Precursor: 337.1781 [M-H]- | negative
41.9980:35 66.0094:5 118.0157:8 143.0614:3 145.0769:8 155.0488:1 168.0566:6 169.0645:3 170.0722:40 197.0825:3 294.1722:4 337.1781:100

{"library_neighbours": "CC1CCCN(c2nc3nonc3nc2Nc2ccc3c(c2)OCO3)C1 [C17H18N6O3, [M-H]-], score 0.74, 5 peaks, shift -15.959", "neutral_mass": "338.1855", "formula": "C18H22N6O", "precursor_ion": "C18H21N6O-", "smiles": "Cc1cccc(Nc2nc3nonc3nc2N2CCC(C)CC2)c1C", "instrument": "Orbitrap ID-X, MSn scans merged into one pseudo-MS2", "collision_energy": "NCE 20/40/45/60 merged"}
